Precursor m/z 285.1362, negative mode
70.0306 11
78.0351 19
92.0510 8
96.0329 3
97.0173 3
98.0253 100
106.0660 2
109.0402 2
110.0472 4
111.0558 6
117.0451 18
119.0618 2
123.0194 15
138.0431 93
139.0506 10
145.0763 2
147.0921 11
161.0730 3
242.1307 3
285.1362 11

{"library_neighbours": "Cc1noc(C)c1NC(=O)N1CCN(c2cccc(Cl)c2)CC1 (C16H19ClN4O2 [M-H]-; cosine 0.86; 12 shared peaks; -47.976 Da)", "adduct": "[M-H]-", "candidate_formulas": "C15H18N4O2 (+1.7 ppm), C8H23FN6S2 (+8.8 ppm), C9H23ClN4O4 (+9.4 ppm); 22 CHNOPSFCl formulas within 10 ppm", "formula": "C15H18N4O2", "precursor_ion": "C15H17N4O2-", "fragments": "138.0431 C6H6N2O2-, 117.0451 C7H5N2-, 78.0351 C5H4N-", "smiles": "Cc1noc(C)c1NC(=O)N(Cc1cccnc1)C1CC1", "instrument": "Bruker timsTOF Pro 2", "collision_energy": "stepped 20/40/60 eV", "ccs": "168.6"}
